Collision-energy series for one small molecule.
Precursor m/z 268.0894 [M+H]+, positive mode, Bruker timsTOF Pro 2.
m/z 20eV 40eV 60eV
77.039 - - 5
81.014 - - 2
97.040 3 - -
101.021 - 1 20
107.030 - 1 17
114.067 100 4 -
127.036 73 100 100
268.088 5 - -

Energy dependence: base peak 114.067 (C4H8N3O+) at low CE -> 127.036 (C7H5F2+) at high CE.
Main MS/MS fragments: 127.036 C7H5F2+; 114.067 C4H8N3O+
Write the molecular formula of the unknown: C12H11F2N3O2
Assigned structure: CC(NC(=O)Cc1c(F)cccc1F)c1ncon1
